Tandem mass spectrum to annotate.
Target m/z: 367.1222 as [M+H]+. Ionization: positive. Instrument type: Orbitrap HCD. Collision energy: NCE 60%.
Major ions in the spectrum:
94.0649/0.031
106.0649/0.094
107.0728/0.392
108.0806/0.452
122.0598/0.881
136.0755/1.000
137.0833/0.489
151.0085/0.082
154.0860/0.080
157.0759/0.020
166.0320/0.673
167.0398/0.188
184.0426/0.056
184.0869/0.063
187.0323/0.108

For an [M+H]+ ion, the uncharged species has mass 367.1222 - 1.0073 = 366.1149 Da.
formula_candidates=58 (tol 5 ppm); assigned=C19H18N4O2S; error=-0.3 ppm; rdbe=13
Fragment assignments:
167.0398 C8H9NOS+, loss of C11H10N3O
166.0320 C8H8NOS+, loss of C11H11N3O
137.0833 C8H11NO+, loss of C11H8N3OS
136.0755 C8H10NO+, loss of C11H9N3OS
122.0598 C7H8NO+, loss of C12H11N3OS
108.0806 C7H10N+, loss of C12H9N3O2S
107.0728 C7H9N+, loss of C12H10N3O2S
Chemical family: Organoheterocyclic compounds > Benzimidazoles > Sulfinylbenzimidazoles
Here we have (4-methoxy-3-methylpyridin-2-yl)methyl-oxido-(5-pyrrol-1-yl-1H-benzimidazol-2-yl)sulfanium, C19H18N4O2S, whose SMILES is COc1ccnc(C[S+]([O-])c2nc3ccc(-n4cccc4)cc3[nH]2)c1C.
